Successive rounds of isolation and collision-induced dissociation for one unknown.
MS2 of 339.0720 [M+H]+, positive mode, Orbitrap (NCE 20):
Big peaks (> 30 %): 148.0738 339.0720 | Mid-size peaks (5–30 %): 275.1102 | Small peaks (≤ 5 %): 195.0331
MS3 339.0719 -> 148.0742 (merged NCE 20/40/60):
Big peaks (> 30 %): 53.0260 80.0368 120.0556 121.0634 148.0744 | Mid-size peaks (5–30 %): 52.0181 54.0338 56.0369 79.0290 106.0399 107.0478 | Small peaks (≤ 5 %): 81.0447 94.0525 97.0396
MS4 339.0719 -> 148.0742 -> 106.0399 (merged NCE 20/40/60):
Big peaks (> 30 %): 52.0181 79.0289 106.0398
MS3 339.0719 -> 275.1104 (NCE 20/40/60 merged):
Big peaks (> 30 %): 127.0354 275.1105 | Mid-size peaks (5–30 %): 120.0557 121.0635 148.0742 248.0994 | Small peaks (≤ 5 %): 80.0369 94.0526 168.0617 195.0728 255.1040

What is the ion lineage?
C14H13F2N4O2S+ -(C7H5F2O2S)-> C7H8N4+ -(C2H4N)-> C5H4N3+
1. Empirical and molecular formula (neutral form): C14H12F2N4O2S
2. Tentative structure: Cc1cc2ncc(NS(=O)(=O)Cc3cc(F)ccc3F)cn2n1
